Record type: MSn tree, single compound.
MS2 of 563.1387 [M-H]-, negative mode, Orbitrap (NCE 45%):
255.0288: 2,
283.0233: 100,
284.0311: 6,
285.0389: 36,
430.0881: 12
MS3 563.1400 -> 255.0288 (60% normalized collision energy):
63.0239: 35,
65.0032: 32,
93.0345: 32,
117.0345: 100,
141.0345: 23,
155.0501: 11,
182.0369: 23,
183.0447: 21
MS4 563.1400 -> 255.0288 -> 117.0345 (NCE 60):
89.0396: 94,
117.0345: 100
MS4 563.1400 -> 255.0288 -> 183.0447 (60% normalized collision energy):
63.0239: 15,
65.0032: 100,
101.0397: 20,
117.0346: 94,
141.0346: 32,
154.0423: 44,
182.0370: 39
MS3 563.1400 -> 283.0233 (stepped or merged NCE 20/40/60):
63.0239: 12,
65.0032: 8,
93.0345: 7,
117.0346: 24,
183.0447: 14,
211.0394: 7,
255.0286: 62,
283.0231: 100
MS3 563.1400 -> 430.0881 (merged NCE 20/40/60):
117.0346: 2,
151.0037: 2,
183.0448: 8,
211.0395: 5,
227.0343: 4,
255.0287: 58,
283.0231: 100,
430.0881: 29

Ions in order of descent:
C26H27O14- -(C12H20O9)-> C14H7O5-
C26H27O14- -(C11H20O8)-> C15H7O6-
C26H27O14- -(C5H9O4)-> C21H18O10-
1. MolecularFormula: C26H28O14
2. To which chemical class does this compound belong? Flavonoids / Flavonoid glycosides
3. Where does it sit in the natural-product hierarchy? Shikimates and Phenylpropanoids / Flavonoids
4. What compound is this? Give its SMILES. CC1OC(Oc2cc(O)c3c(=O)c(OC4OCC(O)C(O)C4O)c(-c4ccc(O)cc4)oc3c2)C(O)C(O)C1O
5. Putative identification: Kaenpferol 3-xyloside 7-rhamnoside
